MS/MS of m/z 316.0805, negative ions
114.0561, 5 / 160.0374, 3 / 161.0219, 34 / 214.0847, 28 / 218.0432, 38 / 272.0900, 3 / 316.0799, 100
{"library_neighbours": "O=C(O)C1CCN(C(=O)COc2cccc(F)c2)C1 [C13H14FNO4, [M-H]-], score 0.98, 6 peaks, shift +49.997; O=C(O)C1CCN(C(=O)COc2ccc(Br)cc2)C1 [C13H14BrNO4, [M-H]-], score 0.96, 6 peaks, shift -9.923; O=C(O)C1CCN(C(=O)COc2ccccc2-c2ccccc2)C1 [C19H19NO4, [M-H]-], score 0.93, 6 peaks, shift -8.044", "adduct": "[M-H]-", "formula": "C14H14F3NO4", "fragments": "218.0432 C9H7F3NO2-, 214.0847 C11H11F3N-, 161.0219 C7H4F3O-, 114.0561 C5H8NO2-", "smiles": "O=C(O)C1CCN(C(=O)COc2cccc(C(F)(F)F)c2)C1", "instrument": "Bruker timsTOF Pro 2", "collision_energy": "20 eV", "ccs": "180.1"}
